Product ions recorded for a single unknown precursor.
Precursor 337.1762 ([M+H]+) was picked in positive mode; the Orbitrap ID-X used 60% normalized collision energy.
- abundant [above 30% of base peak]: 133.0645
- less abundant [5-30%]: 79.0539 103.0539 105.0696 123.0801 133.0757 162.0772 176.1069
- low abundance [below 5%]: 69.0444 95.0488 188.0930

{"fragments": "176.1069 C11H14NO+; 133.0757 C8H9N2+; 133.0645 C9H9O+", "formula": "C18H20N6O", "smiles": "CCc1ccc(C(=O)NCCNc2cc(-n3cccn3)ncn2)cc1"}
